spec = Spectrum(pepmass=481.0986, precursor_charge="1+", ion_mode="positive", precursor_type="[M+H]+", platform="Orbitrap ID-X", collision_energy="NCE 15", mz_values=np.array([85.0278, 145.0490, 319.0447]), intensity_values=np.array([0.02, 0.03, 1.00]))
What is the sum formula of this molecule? C21H20O13. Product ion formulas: 319.0447 C15H11O8+; 145.0490 C6H9O4+. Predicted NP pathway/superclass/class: Shikimates and Phenylpropanoids / Flavonoids. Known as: myricetin-3-O-hexoside. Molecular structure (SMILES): O=c1c(OC2OC(CO)C(O)C(O)C2O)c(-c2cc(O)c(O)c(O)c2)oc2cc(O)cc(O)c12. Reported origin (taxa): Betula pubescens, Betula pendula, Vitis vinifera, Trifolium repens, among others.
